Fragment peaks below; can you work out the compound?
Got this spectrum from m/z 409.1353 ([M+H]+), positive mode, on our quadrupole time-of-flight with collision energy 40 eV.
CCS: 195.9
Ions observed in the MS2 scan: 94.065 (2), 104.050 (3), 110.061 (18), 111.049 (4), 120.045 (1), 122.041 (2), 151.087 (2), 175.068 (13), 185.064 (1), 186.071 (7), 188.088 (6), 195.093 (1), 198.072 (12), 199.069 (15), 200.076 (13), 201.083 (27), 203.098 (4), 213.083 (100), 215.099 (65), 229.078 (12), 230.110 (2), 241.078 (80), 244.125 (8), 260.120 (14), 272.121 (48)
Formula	C18H21FN4O4S
Groups	amide, lactam, benzene ring, pyrazole, aryl fluoride
Smiles	CN1C(=O)CC(CNC(=O)CS(C)(=O)=O)C1c1cnn(-c2ccc(F)cc2)c1
